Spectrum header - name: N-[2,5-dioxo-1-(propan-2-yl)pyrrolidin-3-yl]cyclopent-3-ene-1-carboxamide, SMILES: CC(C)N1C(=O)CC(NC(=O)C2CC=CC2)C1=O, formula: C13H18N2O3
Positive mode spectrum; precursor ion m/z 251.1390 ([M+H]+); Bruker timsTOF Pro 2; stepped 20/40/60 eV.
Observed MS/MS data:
strong (>30%): 251.140 233.129 157.098 95.050 67.056
medium (5-30%): 138.092 129.103 98.025
Ion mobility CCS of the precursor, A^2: 158.5
